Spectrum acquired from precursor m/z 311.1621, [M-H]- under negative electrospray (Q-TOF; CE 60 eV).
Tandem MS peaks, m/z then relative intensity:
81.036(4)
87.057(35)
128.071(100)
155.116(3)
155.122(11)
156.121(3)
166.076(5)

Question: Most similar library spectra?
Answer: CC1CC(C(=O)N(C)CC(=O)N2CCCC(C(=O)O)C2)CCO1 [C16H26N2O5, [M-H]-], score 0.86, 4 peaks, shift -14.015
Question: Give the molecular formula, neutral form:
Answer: C15H24N2O5
Question: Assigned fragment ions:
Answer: 166.076 C8H10N2O2-; 128.071 C6H10NO2-; 87.057 C3H7N2O-
Question: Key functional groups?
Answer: carboxylic acid, amide, piperidine
Question: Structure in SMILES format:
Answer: C1CCC(C(=O)O)CN1C(=O)CN(C)C(=O)CC1CCCO1
